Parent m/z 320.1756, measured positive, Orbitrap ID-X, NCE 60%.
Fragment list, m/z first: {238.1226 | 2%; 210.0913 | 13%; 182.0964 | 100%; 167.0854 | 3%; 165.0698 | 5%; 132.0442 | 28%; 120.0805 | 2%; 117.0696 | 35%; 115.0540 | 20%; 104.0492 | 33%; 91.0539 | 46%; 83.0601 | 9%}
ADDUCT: [M+H]+
NEUTRAL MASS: 319.1685
PRECURSOR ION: C20H22N3O+
FRAGMENTS: 210.0913 C14H12NO+; 182.0964 C13H12N+; 132.0442 C8H6NO+; 104.0492 C7H6N+; 83.0601 C4H7N2+
FORMULA: C20H21N3O
RDBE: 12
CLASS: Diphenylmethanes
GROUPS: amide; benzene ring; imidazole
SMILES: C(Cn1ccnc1C)C(C(N)=O)(c1ccccc1)c1ccccc1
NAME: Imidafenacin
